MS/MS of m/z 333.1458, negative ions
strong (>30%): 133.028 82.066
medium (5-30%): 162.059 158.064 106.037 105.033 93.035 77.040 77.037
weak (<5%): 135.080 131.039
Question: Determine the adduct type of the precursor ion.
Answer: [M-H]-
Question: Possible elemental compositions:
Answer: C17H22N2O5 (+0.6 ppm), C14H26ClF3O3 (+2.5 ppm), C12H23ClF4N4 (-5.0 ppm), C19H24FO2P (+9.8 ppm); 50 CHNOPSFCl formulas within 10 ppm
Question: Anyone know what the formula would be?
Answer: C17H22N2O5
Question: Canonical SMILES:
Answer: COc1ccccc1C(=O)N1CCN(C2(C(=O)O)CCOC2)CC1
Question: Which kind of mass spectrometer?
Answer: Bruker timsTOF Pro 2
Question: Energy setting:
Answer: 60 eV
Question: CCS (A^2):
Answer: 203.7
